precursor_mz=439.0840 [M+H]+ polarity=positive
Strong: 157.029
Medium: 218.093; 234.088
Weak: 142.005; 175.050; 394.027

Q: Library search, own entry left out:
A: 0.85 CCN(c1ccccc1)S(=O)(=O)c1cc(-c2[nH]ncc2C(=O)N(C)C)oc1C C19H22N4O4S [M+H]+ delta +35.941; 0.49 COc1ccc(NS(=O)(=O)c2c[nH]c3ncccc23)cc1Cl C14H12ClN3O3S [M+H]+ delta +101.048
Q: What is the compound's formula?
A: C18H19ClN4O5S
Q: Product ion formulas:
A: 394.027 C16H13ClN3O5S+, 218.093 C11H12N3O2+, 142.005 C6H5ClNO+
Q: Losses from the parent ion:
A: C2H7N (dimethylamine or ethylamine) to 394.027
Q: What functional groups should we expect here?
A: amide, methoxy, aniline nitrogen, sulfonamide, benzene ring, furan, pyrazole
Q: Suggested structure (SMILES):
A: COc1ccc(Cl)cc1NS(=O)(=O)c1cc(-c2[nH]ncc2C(=O)N(C)C)oc1C
Q: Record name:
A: 5-{4-[(5-CHLORO-2-METHOXYPHENYL)SULFAMOYL]-5-METHYLFURAN-2-YL}-N,N-DIMETHYL-1H-PYRAZOLE-4-CARBOXAMIDE
Q: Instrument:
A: Orbitrap ID-X
Q: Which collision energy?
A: NCE 30
